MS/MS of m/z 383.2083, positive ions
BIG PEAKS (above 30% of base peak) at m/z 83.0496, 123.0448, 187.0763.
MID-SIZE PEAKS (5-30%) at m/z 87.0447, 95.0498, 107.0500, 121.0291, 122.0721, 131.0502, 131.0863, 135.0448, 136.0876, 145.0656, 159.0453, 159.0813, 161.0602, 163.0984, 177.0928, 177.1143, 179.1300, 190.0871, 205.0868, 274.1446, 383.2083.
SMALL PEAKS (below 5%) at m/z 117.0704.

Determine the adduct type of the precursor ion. [M+H]+
Which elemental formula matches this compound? C21H26N4O3
Note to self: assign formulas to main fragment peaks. 274.1446 C16H20NO3+, 190.0871 C11H12NO2+, 187.0763 C12H11O2+, 179.1300 C9H15N4+, 123.0448 C7H7O2+, 121.0291 C7H5O2+, 87.0447 C4H7O2+, 83.0496 C5H7O+
How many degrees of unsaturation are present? 11
Output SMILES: Cc1nccc(N2CCN(C(=O)c3ccccc3OCC3CCCO3)CC2)n1
Which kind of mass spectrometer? Bruker timsTOF Pro 2
Energy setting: 40 eV
CCS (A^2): 183.1
